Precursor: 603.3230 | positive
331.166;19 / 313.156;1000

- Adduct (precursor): [2M+Na]+
- Monoisotopic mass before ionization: 290.1664
- Which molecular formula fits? C13H26N2O3S
- Instrument: Bruker timsTOF Pro 2
- Collision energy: 40 eV
- CCS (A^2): 255.0
